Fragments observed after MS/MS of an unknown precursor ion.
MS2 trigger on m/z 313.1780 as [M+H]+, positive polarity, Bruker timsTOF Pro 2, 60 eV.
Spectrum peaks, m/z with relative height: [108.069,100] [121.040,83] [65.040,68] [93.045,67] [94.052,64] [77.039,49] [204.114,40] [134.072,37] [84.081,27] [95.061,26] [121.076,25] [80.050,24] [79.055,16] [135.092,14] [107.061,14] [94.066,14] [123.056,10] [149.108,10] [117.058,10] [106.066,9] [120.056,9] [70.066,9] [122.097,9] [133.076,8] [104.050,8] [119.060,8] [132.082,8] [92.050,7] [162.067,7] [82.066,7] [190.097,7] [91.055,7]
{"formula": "C16H20N6O", "smiles": "Cc1nnccc1C(=O)N1CCCC1Cn1cc(C2CC2)nn1"}
